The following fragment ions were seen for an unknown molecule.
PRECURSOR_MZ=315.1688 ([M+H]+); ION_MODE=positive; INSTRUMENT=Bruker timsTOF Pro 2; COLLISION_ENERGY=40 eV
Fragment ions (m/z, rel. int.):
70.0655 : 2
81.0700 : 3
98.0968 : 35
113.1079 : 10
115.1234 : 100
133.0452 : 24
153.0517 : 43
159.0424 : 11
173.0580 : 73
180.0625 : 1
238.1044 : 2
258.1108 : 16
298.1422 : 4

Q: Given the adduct [M+H]+, what is the neutral mass? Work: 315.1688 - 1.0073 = 314.1615 Da.
Formula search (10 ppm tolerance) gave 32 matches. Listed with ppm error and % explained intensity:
C11H27FN4OS2 +1.6 ppm, 87%
C11H27N2O6P +2.7 ppm, 91%
C16H21F3N2O +2.9 ppm, 100%
C14H18N8O +3.7 ppm, 78%
C10H23FN4O6 +4.3 ppm, 88%
C11H27N2O6P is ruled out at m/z 133.0452, a fragment that C16H21F3N2O explains as C9H6F+.
The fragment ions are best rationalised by C16H21F3N2O (delta +2.9 ppm, RDBE 6).
Breaking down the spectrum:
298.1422 C16H19F3NO+, loss of ammonia (H3N)
258.1108 C13H15F3NO+, loss of C3H7N
173.0580 C9H8F3+, loss of C7H14N2O
159.0424 C8H6F3+, loss of C8H16N2O
133.0452 C9H6F+, loss of C7H16F2N2O
115.1234 C6H15N2+, loss of C10H7F3O
113.1079 C6H13N2+, loss of C10H9F3O
98.0968 C6H12N+, loss of C10H10F3NO
Putative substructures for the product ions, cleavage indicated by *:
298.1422 *C(C)CN(CC(*)C)C(=O)CCc1ccc(C(F)(F)F)cc1
173.0580 *CCc1ccc(C(F)(F)F)cc1
159.0424 *Cc1ccc(C(F)(F)F)cc1
115.1234 *N1CC(C)NC(C)C1
Conclusion: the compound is C1C(C)NC(C)CN1C(=O)CCc1ccc(C(F)(F)F)cc1, formula C16H21F3N2O.
